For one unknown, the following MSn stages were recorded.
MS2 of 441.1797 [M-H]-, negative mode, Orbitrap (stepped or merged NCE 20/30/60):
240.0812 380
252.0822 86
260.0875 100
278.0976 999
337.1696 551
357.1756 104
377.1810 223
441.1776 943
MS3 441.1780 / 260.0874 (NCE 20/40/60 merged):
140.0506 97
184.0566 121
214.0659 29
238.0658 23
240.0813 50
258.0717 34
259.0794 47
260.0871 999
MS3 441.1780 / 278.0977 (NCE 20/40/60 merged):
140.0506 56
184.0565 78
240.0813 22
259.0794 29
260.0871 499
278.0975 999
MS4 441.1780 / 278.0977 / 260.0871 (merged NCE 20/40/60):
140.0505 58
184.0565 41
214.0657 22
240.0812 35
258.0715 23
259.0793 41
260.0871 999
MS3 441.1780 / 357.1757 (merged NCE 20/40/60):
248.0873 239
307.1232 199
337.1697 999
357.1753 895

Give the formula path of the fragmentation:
C25H24F3N2O2-, minus C7H13F2NO2 gives C18H11FN-
C25H24F3N2O2-, minus CH2F2O2 gives C24H22FN2-
FORMULA: C25H25F3N2O2
CLASS: Alkaloids and derivatives > Harmala alkaloids
SMILES: CC1Cc2c([nH]c3ccccc23)C(c2c(F)cc(C=CC(=O)O)cc2F)N1CC(C)(C)F
